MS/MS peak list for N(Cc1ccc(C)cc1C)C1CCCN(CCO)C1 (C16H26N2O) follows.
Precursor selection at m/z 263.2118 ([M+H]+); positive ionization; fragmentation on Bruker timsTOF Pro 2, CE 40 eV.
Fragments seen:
74.0601 : 4 = C3H8NO+; 84.0807 : 25 = C5H10N+; 91.0544 : 15 = C7H7+; 100.0756 : 19 = C5H10NO+;
110.0967 : 5 = C7H12N+; 117.0700 : 5 = C9H9+; 119.0859 : 100 = C9H11+; 128.1074 : 95 = C7H14NO+
